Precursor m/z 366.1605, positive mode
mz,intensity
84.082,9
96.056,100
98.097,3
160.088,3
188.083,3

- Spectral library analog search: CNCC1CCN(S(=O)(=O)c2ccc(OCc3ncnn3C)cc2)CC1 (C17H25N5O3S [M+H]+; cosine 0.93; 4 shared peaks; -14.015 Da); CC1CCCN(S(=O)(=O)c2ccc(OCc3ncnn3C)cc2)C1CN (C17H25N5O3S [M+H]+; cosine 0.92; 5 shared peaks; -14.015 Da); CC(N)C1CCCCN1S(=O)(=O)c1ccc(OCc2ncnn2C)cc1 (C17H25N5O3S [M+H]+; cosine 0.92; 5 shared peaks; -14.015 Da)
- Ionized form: [M+H]+
- Formulas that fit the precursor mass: C15H28ClN3O3S (-2.1 ppm), C16H23N5O3S (+2.9 ppm), C14H25F5NO2P (-3.0 ppm), C16H26F2NO4P (-9.7 ppm); 70 CHNOPSFCl formulas within 10 ppm
- Give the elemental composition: C16H23N5O3S
- Composition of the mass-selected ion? C16H24N5O3S+
- Formula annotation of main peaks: 96.056 C4H6N3+; 84.082 C5H10N+
- Marker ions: 84.082 = tetrahydropyridinium (piperidine type)
- What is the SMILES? Cn1ncnc1COc1ccc(S(=O)(=O)N2CCCCC2CN)cc1
- Instrument: Bruker timsTOF Pro 2
- Energy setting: 60 eV
- Collision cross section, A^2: 187.4
